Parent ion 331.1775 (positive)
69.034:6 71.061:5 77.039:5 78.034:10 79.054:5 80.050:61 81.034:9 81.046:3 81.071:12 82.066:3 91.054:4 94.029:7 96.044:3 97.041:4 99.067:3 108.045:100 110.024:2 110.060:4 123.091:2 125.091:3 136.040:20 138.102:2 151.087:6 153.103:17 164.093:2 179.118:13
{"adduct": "[M+H]+", "candidate_formulas": "C17H22N4O3 (+3.1 ppm), C17H30O2S2 (+4.5 ppm), C13H26F3N2O2P (+5.5 ppm), C12H22F4N4O2 (+7.1 ppm); 38 CHNOPSFCl formulas within 10 ppm", "formula": "C17H22N4O3", "fragments": "179.118 C10H15N2O+, 153.103 C8H13N2O+, 136.040 C7H6NO2+, 108.045 C6H6NO+, 80.050 C5H6N+", "smiles": "CCc1nnc(C2CCCN(C(=O)c3ncoc3C3CC3)C2C)o1", "instrument": "Bruker timsTOF Pro 2", "collision_energy": "60 eV", "ccs": "178.0"}
